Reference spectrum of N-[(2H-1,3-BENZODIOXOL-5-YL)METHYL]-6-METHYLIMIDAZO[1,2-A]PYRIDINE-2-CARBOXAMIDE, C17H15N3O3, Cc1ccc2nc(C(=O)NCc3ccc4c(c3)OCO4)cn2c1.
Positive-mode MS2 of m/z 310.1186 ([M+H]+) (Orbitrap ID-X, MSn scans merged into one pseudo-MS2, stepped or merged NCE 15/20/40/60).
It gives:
51.0230 (42), 77.0385 (20), 79.0540 (8), 95.0490 (17), 105.0333 (9), 105.0446 (5), 135.0438 (100), 310.1187 (10)
